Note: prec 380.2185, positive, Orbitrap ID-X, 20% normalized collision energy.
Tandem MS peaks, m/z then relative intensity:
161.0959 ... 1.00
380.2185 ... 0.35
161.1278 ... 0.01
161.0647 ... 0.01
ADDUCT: [M+H]+
NEUTRAL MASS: 379.2121
FORMULA: C20H25N7O
SMILES: Cn1nnc2c(N3CCN(C(=O)c4ccc(C(C)(C)C)cc4)CC3)ncnc21
